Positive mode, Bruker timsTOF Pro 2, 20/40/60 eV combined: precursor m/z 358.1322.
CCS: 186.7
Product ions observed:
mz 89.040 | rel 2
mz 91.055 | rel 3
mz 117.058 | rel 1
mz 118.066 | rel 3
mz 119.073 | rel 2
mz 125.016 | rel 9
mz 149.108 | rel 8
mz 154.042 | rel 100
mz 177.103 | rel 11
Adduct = [M+H]+
Precursor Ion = C19H21ClN3O2+
Fragments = 177.103 C10H13N2O+; 154.042 C8H9ClN+; 125.016 C7H6Cl+
Formula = C19H20ClN3O2
Rdbe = 11
Smiles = Cc1c(Cl)cccc1NCC(=O)N1c2ccccc2NC(=O)C1(C)C
